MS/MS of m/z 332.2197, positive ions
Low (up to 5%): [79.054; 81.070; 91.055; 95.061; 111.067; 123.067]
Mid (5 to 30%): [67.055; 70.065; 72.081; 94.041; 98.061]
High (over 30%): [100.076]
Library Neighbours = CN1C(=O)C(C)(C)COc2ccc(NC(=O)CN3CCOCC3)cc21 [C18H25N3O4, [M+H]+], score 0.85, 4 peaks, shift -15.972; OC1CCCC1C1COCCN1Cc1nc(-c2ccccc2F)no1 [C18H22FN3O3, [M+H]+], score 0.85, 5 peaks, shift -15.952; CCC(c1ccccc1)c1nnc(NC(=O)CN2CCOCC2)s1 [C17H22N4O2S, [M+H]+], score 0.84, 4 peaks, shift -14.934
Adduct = [M+H]+
Candidate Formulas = C16H25N7O (+1.1 ppm), C13H26FN7O2 (-2.3 ppm), C15H29F4NO2 (-3.1 ppm); 16 CHNOPSFCl formulas within 10 ppm
Formula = C16H25N7O
Precursor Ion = C16H26N7O+
Name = N-({1-[(morpholin-4-yl)methyl]cyclohexyl}methyl)-[1,2,3,4]tetrazolo[1,5-b]pyridazin-6-amine
Smiles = c1cc2nnnn2nc1NCC1(CN2CCOCC2)CCCCC1
Instrument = Bruker timsTOF Pro 2
Collision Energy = 60 eV
Ccs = 174.9
